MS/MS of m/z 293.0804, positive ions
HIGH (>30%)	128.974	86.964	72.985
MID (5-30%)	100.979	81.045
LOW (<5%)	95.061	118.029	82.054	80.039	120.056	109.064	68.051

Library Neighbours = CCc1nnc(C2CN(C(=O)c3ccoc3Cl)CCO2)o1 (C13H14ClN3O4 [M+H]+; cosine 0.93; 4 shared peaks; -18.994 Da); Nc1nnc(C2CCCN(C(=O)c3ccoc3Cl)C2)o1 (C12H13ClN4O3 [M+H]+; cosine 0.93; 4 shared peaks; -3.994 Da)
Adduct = [M+H]+
Formula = C13H13ClN4O2
Precursor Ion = C13H14ClN4O2+
Fragments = 128.974 C5H2ClO2+; 100.979 C4H2ClO+; 95.061 C5H7N2+; 81.045 C4H5N2+; 72.985 C3H2Cl+
Smiles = O=C(c1ccoc1Cl)N1CCN(c2cnccn2)CC1
Instrument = Bruker timsTOF Pro 2
Collision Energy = 60 eV
Ccs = 162.2
